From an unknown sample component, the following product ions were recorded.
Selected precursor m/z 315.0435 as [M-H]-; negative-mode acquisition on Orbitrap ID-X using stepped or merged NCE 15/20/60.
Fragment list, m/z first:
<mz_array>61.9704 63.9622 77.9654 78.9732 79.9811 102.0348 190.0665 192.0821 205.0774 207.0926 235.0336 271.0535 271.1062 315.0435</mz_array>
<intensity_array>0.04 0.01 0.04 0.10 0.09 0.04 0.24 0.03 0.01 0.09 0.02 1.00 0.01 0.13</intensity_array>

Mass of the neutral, [M-H]- basis: 315.0435 + 1.0073 = 316.0508 Da
Searched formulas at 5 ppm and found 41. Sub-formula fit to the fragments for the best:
C10H12F4N2O3S +1.0 ppm, 78%
C7H13F5N2O4S -2.7 ppm, 97%
C15H12N2O4S -3.2 ppm, 99%
C9H17ClN2O6S +3.8 ppm, 91%
C7H14ClFN6O3S -4.1 ppm, 88%
Candidate C15H12N2O4S preferred (-3.2 ppm, RDBE 11); candidates such as C7H13F5N2O4S achieve the same coverage only with more heteroatom kinds.
Going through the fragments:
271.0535 C14H11N2O2S-, loss of carbon dioxide (CO2)
207.0926 C14H11N2-, loss of CO4S
192.0821 C14H10N-, loss of CHNO4S
190.0665 C14H8N-, loss of CH3NO4S
102.0348 C7H4N-, loss of C8H7NO4S
61.9704 NOS-, loss of C15H11NO3
Putative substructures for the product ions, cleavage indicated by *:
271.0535 *c1ccccc1N(C)C1=NS(=O)(=O)c2ccccc21
The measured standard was 2-[(1,1-dioxido-1,2-benzisothiazol-3-yl)(methyl)amino]benzoic acid (C15H12N2O4S), SMILES CN(C1=NS(=O)(=O)c2ccccc21)c1ccccc1C(=O)O.
